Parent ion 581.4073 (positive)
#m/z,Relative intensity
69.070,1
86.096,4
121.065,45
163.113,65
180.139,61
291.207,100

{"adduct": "[2M+H]+", "formula": "C17H26N2O2", "groups": "urea; benzene ring", "smiles": "N(C(=O)NCCc1cccc(OCCC)c1)C1CC(C)C1", "instrument": "Bruker timsTOF Pro 2", "collision_energy": "stepped 20/40/60 eV", "ccs": "253.3"}
